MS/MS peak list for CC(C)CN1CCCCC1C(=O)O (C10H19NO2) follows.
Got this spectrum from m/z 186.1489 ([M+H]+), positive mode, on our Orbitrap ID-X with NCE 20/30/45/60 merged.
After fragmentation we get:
186.149 = 100 <C10H20NO2+>; 84.080 = 70 <C5H10N+>; 140.143 = 26 <C9H18N+>; 57.070 = 21 <C4H9+>; 130.086 = 14 <C6H12NO2+>; 56.049 = 10 <C3H6N+>; 41.038 = 4 <C3H5+>
